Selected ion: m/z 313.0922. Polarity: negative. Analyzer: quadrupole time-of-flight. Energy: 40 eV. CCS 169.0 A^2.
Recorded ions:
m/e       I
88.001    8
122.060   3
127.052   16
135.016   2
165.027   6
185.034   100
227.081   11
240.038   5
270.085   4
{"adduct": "[M-H]-", "fragments": "270.085 C12H11F3N3O-; 240.038 C13H4F2N3-; 185.034 C8H4F3N2-; 165.027 C8H3F2N2-; 127.052 C5H7N2O2-", "neutral_losses": "CHNO (isocyanic acid) to 270.085", "formula": "C13H13F3N4O2", "smiles": "FC(F)(F)c1cn2cc(C(=O)NC(CC)C(N)=O)ccc2n1"}
